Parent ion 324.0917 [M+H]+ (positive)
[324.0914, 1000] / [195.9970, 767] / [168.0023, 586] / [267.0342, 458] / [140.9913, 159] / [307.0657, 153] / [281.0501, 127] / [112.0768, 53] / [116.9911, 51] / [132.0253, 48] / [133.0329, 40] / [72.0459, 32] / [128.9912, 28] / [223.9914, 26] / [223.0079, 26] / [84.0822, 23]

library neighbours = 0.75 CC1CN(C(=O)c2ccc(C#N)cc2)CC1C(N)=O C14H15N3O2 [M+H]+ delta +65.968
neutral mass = 323.0837
candidate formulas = C15H15ClFN3O2 (+2.3 ppm), C13H14FN5O2S (-2.5 ppm), C12H21NO5S2 (-5.2 ppm), C11H21Cl2F2NO3 (-6.9 ppm); 66 CHNOPSFCl formulas within 10 ppm
formula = C15H15ClFN3O2
fragments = 267.0342 C12H9ClFN2O2+; 195.9970 C9H4ClFNO+; 168.0023 C8H4ClFN+
groups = amide, secondary amine, benzene ring, piperazine, aryl fluoride, aryl chloride
name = (2R)-1-[3-(3-chloro-2-fluorophenyl)-1,2-oxazole-5-carbonyl]-2-methylpiperazine
smiles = c1(F)c(Cl)cccc1-c1cc(C(=O)N2CCNCC2C)on1
instrument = Bruker timsTOF Pro 2
collision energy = 20/40/60 eV combined
ccs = 187.2
